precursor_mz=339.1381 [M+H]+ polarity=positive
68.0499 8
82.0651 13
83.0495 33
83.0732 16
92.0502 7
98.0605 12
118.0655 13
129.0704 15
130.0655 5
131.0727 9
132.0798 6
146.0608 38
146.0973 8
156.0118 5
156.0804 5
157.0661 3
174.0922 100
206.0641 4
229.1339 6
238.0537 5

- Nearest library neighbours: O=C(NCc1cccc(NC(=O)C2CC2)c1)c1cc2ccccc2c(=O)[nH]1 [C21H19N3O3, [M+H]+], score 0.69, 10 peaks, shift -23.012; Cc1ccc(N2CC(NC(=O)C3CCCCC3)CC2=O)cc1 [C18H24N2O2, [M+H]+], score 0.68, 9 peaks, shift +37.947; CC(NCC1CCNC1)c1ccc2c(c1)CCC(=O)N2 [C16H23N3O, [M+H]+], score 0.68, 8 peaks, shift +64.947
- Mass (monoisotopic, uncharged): 338.1300
- Which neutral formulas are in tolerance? C16H22N2O4S (+2.4 ppm), C11H20ClF5N4 (+3.4 ppm), C22H17F3 (+7.7 ppm), C13H18N6O5 (-9.0 ppm); 68 CHNOPSFCl formulas within 10 ppm
- Identify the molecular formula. C16H22N2O4S
- Which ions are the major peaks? 174.0922 C11H12NO+; 146.0608 C9H8NO+; 83.0495 C5H7O+
- Calc. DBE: 7
- Which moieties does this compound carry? amide, alcohol, sulfonamide, benzene ring, piperidine
- Which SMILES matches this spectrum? O=C(Nc1cccc(S(=O)(=O)N2CCCC(O)C2)c1)C1CCC1
- MS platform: Bruker timsTOF Pro 2
- CE: 40 eV
- CCS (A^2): 178.2
